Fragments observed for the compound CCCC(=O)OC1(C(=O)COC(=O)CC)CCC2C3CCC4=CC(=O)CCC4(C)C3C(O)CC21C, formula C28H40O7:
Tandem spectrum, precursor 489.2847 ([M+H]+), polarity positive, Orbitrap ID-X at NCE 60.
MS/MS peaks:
strong (>30%): 121.0647 57.0334
medium (5-30%): 185.1328 163.1112 159.1171 157.1017 145.1009 143.0858 141.0703 123.0801 97.0646
